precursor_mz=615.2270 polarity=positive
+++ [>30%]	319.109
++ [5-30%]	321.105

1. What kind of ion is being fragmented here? [2M+Na]+
2. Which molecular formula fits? C14H20N2O3S
3. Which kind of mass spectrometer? Bruker timsTOF Pro 2
4. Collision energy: stepped 20/40/60 eV
5. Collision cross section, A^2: 240.3
